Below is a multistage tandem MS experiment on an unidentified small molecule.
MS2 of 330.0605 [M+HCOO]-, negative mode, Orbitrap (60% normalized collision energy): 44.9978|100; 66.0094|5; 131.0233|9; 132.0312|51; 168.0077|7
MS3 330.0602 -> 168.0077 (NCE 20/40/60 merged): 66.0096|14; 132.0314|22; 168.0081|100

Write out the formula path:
C11H13ClN5O5- -(C6H10O5)-> C5H3ClN5-
Candidate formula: C10H12ClN5O3
SMILES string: Nc1nc(Cl)nc2c1ncn2C1CC(O)C(CO)O1
Proper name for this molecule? Cladribine
